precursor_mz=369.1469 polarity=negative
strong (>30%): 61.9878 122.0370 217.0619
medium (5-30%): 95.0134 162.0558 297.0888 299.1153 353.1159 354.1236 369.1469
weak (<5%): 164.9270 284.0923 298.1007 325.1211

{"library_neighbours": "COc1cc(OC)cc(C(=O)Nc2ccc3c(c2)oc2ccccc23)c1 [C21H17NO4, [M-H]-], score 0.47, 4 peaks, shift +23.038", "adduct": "[M-H]-", "candidate_formulas": "C17H23FN2O6 (+0.4 ppm), C20H22N2O5 (+3.5 ppm), C20H22F4O2 (-3.8 ppm), C15H28FO7P (-4.0 ppm), C12H24ClF5N4O (-4.6 ppm); 42 CHNOPSFCl formulas within 5 ppm", "formula": "C20H22N2O5", "fragments": "354.1236 C19H18N2O5-, 217.0619 C11H9N2O3-, 122.0370 C7H6O2-", "smiles": "COc1cc(OC)cc(C(=O)Nc2ccc(N3CCCC3=O)c(OC)c2)c1", "instrument": "Orbitrap ID-X", "collision_energy": "45% (normalized)"}
